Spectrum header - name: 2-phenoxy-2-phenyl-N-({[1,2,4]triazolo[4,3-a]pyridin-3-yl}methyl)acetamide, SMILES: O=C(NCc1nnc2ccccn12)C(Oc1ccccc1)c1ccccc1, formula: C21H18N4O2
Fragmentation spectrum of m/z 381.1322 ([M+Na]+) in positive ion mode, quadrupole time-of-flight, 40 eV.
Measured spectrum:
above 30% of base peak:
169.049
5-30%:
155.046, 288.100
below 5%:
131.082, 155.040, 245.081, 288.091, 289.099
CCS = 192.3
